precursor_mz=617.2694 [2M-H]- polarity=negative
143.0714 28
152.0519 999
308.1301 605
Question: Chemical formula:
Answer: C16H20FNO4
Question: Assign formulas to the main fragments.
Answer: 308.1301 C16H19FNO4-, 152.0519 C8H7FNO-
Question: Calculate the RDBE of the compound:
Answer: 7
Question: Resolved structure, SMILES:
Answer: Cc1cc(F)cc(C(=O)NCC(C(=O)O)C2CCOCC2)c1
Question: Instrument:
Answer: Bruker timsTOF Pro 2
Question: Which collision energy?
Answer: 60 eV
Question: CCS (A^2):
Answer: 238.7
